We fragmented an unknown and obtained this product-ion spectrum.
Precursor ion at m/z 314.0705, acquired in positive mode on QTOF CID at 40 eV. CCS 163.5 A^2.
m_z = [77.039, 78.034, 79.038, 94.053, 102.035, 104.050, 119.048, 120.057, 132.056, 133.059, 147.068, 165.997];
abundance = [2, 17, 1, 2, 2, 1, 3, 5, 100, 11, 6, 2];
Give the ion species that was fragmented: [M+H]+. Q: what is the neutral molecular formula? C14H11N5O2S. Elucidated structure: N#Cc1ccccc1S(=O)(=O)NCc1nnc2ccccn12.
